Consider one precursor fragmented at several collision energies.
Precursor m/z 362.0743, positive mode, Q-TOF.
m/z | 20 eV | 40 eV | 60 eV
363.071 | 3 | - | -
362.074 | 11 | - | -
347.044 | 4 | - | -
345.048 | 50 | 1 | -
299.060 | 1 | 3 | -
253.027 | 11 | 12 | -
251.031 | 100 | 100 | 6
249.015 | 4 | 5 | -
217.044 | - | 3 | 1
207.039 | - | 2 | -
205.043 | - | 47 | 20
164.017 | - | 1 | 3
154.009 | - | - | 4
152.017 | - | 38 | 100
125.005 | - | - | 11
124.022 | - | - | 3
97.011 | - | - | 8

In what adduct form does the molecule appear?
[M+H]+
Which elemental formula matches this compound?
C15H15N5O2S2
Output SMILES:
NC(=O)c1cnn(CCc2nc3sc4c(c3c(=O)[nH]2)CCSC4)c1
